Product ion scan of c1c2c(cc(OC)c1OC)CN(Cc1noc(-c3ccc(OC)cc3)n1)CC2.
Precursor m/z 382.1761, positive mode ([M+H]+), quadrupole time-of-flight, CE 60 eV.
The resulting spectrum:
strong (>30%): 165.0914 [C10H13O2+] 174.0918 [C11H12NO+]
medium (5-30%): 135.0452 [C8H7O2+] 146.0733 [C8H8N3+] 160.0762 [C10H10NO+] 164.0834 178.0993 [C9H12N3O+] 190.0866 [C11H12NO2+]
